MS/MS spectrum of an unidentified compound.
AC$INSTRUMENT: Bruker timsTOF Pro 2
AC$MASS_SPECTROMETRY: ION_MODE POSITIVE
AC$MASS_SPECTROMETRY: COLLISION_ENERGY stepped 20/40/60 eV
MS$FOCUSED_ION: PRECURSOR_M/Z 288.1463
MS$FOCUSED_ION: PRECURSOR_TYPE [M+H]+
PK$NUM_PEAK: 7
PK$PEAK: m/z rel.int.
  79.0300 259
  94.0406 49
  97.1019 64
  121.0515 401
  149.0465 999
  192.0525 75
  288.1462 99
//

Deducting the [M+H]+ adduct from the precursor gives 288.1463 - 1.0073 = 287.1390 Da.
Candidate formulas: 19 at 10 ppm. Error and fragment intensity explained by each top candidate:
C11H18FN5O3 -1.2 ppm, 100%
C14H17N5O2 +2.8 ppm, 100%
C12H22N3O3P -3.0 ppm, 100%
C13H22ClN3O2 -3.6 ppm, 100%
C9H18ClN9 +5.8 ppm, 100%
Coverage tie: C14H17N5O2 and C9H18ClN9. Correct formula C14H17N5O2, mass error +2.8 ppm, RDBE 9.
Observed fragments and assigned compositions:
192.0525 C7H6N5O2+, loss of C7H12
149.0465 C6H5N4O+, loss of C8H13NO
121.0515 C5H5N4+, loss of C9H13NO2
97.1019 C7H13+, loss of C7H5N5O2
79.0300 C4H3N2+, loss of C10H15N3O2
Assign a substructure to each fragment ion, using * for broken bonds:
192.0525 *NC(=O)c1nc(-c2cnccn2)no1
149.0465 *c1nc(-c2cnccn2)no1
97.1019 *CC1(C)CCCC1
79.0300 *c1cnccn1
The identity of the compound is CC1(CNC(=O)c2nc(-c3cnccn3)no2)CCCC1, formula C14H17N5O2.
